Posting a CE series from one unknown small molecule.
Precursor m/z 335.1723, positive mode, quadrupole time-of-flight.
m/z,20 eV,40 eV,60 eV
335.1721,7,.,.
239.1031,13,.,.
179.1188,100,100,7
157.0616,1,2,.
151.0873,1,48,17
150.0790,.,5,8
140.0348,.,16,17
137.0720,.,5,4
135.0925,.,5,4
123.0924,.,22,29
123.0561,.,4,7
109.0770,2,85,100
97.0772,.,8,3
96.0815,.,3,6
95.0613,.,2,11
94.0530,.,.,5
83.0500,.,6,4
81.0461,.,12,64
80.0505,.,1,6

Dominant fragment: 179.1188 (C10H15N2O+) at low energy, 109.0770 (C6H9N2+) at high energy.
adduct: [M+H]+
formula: C16H22N4O4
smiles: CCn1cc(C2OCCCC2NC(=O)c2cc(COC)on2)cn1
